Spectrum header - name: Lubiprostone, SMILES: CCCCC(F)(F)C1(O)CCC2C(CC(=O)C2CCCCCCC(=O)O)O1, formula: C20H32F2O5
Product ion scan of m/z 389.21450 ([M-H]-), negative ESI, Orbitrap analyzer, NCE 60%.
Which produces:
209.11768 <100> [C12H17O3-];
202.09931 <30> [C13H14O2-];
189.12810 <12> [C13H17O-];
165.12811 <13> [C11H17O-];
163.11251 <45> [C11H15O-];
161.09684 <18> [C11H13O-];
135.08119 <11> [C9H11O-];
129.07171 <31> [C7H10FO-];
113.09687 <35> [C7H13O-];
109.06550 <55> [C7H9O-];
95.04986 <17> [C6H7O-];
83.04982 <36> [C5H7O-];
81.03418 <13> [C5H5O-];
80.02637 <16> [C5H4O-];
59.01342 <15> [C2H3O2-];
57.03415 <17> [C3H5O-]
